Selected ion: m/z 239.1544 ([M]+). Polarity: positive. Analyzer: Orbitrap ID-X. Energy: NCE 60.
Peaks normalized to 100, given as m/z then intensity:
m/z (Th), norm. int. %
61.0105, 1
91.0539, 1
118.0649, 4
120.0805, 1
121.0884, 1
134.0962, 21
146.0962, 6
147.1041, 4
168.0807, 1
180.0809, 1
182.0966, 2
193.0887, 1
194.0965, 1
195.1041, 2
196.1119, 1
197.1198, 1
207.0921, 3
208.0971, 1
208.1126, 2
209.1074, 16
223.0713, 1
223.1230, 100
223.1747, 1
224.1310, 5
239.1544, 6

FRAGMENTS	223.1230 C15H15N2+, 209.1074 C14H13N2+, 134.0962 C9H12N+
FORMULA	C16H19N2+
SMILES	CN(C)c1ccc(C=Cc2cccc[n+]2C)cc1
